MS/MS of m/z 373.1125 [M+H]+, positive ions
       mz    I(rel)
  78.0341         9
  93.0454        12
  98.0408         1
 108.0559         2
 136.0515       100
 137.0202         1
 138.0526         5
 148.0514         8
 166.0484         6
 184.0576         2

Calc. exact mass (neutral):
372.1045
Assigned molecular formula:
C15H15F3N4O4
SMILES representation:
FC(F)(F)C1CN(C(=O)CCn2nc3ccccn3c2=O)CC1C(=O)O
Instrument:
Bruker timsTOF Pro 2
Which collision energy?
60 eV
Collision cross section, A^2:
178.8
